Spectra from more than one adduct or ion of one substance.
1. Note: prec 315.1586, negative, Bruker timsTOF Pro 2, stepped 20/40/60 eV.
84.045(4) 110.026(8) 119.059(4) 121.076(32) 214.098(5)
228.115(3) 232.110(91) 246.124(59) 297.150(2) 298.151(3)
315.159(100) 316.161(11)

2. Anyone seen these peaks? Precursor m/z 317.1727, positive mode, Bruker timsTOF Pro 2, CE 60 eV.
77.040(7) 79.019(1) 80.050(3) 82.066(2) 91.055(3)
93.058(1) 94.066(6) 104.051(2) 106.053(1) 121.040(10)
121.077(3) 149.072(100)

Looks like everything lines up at 316.1659 from 315.1586 as [M-H]-; 316.1654 from 317.1727 as [M+H]+ neutral.
{"formula": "C15H20N6O2", "fragments": "from the [M-H]- precursor, 246.124 C13H16N3O2-; 232.110 C12H14N3O2-; 214.098 C12H12N3O-; 121.076 C7H9N2-; 110.026 C5H4NO2-", "smiles": "C1CC(O)(Cn2ccnn2)CN1C(=O)c1[nH]nc2c1CCCC2", "name": "1-(4,5,6,7-tetrahydro-2H-indazole-3-carbonyl)-3-[(1H-1,2,3-triazol-1-yl)methyl]pyrrolidin-3-ol"}
